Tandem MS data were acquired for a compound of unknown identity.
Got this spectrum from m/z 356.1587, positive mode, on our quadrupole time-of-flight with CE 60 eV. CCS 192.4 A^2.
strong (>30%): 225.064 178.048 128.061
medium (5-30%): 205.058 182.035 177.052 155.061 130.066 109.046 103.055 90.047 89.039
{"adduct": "[M+H]+", "formula": "C17H20F3N3O2", "smiles": "OC1(CNCc2ccc(-n3ccc(C(F)(F)F)n3)cc2)CCOCC1", "name": "4-{[({4-[3-(trifluoromethyl)-1H-pyrazol-1-yl]phenyl}methyl)amino]methyl}oxan-4-ol"}
